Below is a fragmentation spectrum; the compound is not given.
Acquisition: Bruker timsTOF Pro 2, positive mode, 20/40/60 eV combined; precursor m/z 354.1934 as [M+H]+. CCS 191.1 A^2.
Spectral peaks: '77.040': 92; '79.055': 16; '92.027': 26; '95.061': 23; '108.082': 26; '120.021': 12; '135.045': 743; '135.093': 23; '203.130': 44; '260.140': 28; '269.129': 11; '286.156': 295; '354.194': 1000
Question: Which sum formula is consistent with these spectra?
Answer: C19H23N5O2
Question: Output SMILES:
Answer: COc1ccccc1-c1nc(C2CCN(CCn3cccn3)CC2)no1
